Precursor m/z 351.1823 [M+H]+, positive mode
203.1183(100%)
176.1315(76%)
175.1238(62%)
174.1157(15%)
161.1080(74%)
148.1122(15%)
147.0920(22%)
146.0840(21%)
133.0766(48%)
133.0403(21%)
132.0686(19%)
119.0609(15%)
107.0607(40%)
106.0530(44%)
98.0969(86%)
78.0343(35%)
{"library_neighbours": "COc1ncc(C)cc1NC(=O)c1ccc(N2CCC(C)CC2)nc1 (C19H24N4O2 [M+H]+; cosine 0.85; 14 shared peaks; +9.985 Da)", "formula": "C20H22N4O2", "precursor_ion": "C20H23N4O2+", "fragments": "176.1315 C11H16N2+, 175.1238 C11H15N2+, 161.1080 C10H13N2+, 133.0766 C8H9N2+, 98.0969 C6H12N+", "smiles": "COc1ccccc1-c1noc(-c2ccc(N3CCC(C)CC3)nc2)n1", "instrument": "Bruker timsTOF Pro 2", "collision_energy": "60 eV", "ccs": "196.4"}
